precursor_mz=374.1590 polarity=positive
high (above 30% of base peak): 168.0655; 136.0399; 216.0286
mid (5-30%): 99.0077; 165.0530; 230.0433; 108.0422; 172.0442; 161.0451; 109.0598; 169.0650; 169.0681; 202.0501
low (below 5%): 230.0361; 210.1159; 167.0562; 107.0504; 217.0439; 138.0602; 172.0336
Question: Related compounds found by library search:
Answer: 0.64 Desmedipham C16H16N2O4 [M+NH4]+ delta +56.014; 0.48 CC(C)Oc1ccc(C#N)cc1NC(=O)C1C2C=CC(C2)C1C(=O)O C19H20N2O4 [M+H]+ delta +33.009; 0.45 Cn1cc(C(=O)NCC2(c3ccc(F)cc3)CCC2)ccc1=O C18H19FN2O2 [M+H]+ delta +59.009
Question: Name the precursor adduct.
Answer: [M+H]+
Question: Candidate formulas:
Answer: C20H23NO6 (-2.2 ppm), C17H24FNO7 (-5.2 ppm), C15H25Cl2N7 (-8.4 ppm), C10H21F6N5O3 (-8.4 ppm), C17H28Cl2F3N (-9.0 ppm); 78 CHNOPSFCl formulas within 10 ppm
Question: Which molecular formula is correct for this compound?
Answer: C20H23NO6
Question: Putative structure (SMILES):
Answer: CC(C)Oc1ccc(C(=O)OC)cc1NC(=O)C1C2C=CC(C2)C1C(=O)O
Question: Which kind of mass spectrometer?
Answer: Bruker timsTOF Pro 2
Question: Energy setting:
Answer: 40 eV
Question: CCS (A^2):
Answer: 191.7
